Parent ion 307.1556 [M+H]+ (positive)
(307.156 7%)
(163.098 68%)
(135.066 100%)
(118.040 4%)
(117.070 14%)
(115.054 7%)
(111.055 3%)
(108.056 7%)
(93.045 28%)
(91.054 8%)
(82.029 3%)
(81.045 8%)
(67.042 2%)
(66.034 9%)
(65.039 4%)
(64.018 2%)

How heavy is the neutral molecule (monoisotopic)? 306.1481. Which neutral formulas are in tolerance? C18H18N4O (+0.9 ppm), C10H19F5N4O (+1.4 ppm), C14H23FO6 (+1.5 ppm); 12 CHNOPSFCl formulas within 5 ppm. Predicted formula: C18H18N4O. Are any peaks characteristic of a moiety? 91.054 = benzyl/tropylium. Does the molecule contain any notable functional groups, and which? amide; benzene ring; pyridine; imidazole. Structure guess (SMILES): CCn1c(NC(=O)C2Cc3ccccc3C2)nc2cccnc21. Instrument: Orbitrap ID-X, MSn scans merged into one pseudo-MS2. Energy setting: NCE 20/30/40/60 merged.
